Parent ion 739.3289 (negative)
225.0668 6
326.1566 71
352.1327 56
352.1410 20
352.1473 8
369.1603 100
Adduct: [2M-H]-
Formula: C16H26N4O4S
Precursor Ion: C32H51N8O8S2-
Groups: amide; sulfonamide; urea; benzene ring
Smiles: CCCC(NC(N)=O)C(=O)NCc1cccc(S(=O)(=O)NC(C)C)c1
Instrument: Bruker timsTOF Pro 2
Collision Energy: 20/40/60 eV combined
Ccs: 257.1
